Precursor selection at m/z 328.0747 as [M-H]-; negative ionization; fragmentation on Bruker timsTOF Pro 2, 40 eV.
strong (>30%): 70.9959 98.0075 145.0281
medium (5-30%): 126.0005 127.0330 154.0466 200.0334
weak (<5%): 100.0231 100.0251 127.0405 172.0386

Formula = C14H14F3N3OS
Smiles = Cc1ncsc1CNC(=O)NCc1cccc(C(F)(F)F)c1
